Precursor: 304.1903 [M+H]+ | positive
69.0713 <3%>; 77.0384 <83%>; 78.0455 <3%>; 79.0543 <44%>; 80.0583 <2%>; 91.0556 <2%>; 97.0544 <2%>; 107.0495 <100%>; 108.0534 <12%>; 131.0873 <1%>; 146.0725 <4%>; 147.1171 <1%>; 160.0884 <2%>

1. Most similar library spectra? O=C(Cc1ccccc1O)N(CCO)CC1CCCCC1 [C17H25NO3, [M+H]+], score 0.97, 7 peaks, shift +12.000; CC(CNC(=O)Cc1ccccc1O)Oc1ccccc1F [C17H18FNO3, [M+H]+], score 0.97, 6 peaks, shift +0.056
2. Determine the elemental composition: C18H25NO3
3. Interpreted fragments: 107.0495 C7H7O+, 79.0543 C6H7+, 77.0384 C6H5+
4. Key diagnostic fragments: 107.0495 = hydroxybenzyl; 91.0556 = benzyl/tropylium; 77.0384 = phenyl
5. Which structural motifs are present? amide, alcohol, benzene ring
6. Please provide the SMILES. CC(O)(C(=O)NCc1ccc(OC2CCCC2)cc1)C1CC1
7. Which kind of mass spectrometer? Bruker timsTOF Pro 2
8. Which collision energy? 60 eV
9. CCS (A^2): 172.3
